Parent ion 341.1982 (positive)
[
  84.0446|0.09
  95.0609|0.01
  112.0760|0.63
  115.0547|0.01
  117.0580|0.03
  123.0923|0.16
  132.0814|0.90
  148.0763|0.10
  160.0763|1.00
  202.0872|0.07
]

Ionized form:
[M+H]+
MONOISOTOPIC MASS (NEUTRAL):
340.1899
Best-fit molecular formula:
C19H24N4O2
What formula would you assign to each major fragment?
160.0763 C10H10NO+; 148.0763 C9H10NO+; 132.0814 C9H10N+; 123.0923 C7H11N2+; 112.0760 C6H10NO+
Best-matching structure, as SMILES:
Cc1cnn(CCCNC(=O)CCN2C(=O)CCc3ccccc32)c1
Which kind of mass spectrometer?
Bruker timsTOF Pro 2
Collision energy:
40 eV
Collision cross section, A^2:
183.8
